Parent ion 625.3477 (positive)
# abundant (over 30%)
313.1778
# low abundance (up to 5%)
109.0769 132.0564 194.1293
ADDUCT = [2M+H]+
FORMULA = C16H20N6O
FRAGMENTS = 313.1778 C16H21N6O+
RDBE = 10
SMILES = [nH]1nc(C)c(C2COCCN2Cc2cnc3cnccn23)c1C
INSTRUMENT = Bruker timsTOF Pro 2
COLLISION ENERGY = 40 eV
CCS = 239.1
